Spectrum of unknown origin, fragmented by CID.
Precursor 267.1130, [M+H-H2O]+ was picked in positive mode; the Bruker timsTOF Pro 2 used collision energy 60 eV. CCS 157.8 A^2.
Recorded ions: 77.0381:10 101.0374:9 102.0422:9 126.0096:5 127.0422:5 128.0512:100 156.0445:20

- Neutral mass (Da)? 284.1161
- Assign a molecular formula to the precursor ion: C16H15N2O2+
- Which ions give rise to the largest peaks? 156.0445 C10H6NO+, 128.0512 C9H6N+, 127.0422 C9H5N+, 77.0381 C6H5+
- The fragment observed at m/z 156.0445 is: C10H6NO+
- Identify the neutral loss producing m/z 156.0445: C6H9NO
- Which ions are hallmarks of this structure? 77.0381 = phenyl
- Best-fit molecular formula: C16H16N2O3
- Rings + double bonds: 10
- Substructures: carboxylic acid; amide; benzene ring; pyridine
- Best-matching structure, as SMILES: O=C(NC1(C(=O)O)CCCC1)c1cccc2cccnc12
